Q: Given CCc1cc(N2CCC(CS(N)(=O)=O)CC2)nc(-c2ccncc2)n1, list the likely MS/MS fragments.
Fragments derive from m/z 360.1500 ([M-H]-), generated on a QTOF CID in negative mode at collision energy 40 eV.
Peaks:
61.971(9) (NOS-)
63.963(2) (O2S-)
78.974(8) (HNO2S-)
79.982(100) (H2NO2S-)
360.145(2)
